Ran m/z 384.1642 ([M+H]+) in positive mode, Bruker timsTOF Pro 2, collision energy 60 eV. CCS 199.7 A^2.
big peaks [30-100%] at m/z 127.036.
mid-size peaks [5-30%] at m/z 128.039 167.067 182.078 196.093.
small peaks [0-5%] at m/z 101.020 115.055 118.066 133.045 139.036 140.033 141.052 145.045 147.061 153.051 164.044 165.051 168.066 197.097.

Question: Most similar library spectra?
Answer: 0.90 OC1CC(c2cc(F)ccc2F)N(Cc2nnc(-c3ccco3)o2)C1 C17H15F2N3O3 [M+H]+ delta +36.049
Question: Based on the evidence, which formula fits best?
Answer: C20H19F2N5O
Question: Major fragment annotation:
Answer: 196.093 C11H12F2N+, 182.078 C10H10F2N+, 167.067 C10H9F2+, 139.036 C8H5F2+, 127.036 C7H5F2+
Question: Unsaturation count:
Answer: 13
Question: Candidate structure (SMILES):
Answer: Cc1ccc(-c2nnn(CC(=O)N3CCC(c4c(F)cccc4F)C3)n2)cc1
